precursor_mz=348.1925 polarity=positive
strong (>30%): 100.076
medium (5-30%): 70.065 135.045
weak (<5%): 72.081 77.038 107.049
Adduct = [M+H]+
Formula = C18H25N3O4
Diagnostic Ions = 100.076 = methylene-morpholinium
Rdbe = 8
Smiles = Cc1ccc(C(=O)N2CCN(C(=O)CN3CCOCC3)CC2)c(O)c1
Instrument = Bruker timsTOF Pro 2
Collision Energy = 60 eV
Ccs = 176.6
